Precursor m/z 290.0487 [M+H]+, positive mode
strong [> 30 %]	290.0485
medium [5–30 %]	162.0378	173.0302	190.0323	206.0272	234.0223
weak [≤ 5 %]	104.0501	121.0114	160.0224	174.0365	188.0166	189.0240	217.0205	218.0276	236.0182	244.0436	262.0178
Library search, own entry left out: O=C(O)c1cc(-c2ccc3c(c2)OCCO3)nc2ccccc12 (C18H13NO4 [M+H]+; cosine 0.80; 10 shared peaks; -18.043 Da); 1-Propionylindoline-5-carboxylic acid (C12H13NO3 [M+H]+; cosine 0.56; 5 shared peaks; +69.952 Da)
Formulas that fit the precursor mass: C14H9ClFN3O (-1.4 ppm), C14H11NO4S (+1.9 ppm), C7H11F3N3O4P (-8.7 ppm); 45 CHNOPSFCl formulas within 10 ppm
Elemental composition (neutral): C14H11NO4S
Formula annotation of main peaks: 234.0223 C11H8NO3S+; 190.0323 C10H8NOS+; 188.0166 C10H6NOS+; 174.0365 C10H8NS+; 173.0302 C10H7NS+
Record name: 2-[2-(2,3-dihydro-1,4-benzodioxin-6-yl)ethenyl]-1,3-thiazole-5-carboxylic acid
Best-matching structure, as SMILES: O=C(O)c1cnc(C=Cc2ccc3c(c2)OCCO3)s1
Instrument: Bruker timsTOF Pro 2
Collision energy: 20/40/60 eV combined
Collision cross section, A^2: 167.7
